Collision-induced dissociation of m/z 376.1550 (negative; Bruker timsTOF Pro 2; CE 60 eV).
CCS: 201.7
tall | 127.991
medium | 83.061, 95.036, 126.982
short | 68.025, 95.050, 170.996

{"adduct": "[M-H]-", "formula": "C18H24ClN5O2", "precursor_ion": "C18H23ClN5O2-", "smiles": "N(Cc1nncn1C(C)C)C(=O)c1cnc(OC2CCCCC2)c(Cl)c1"}
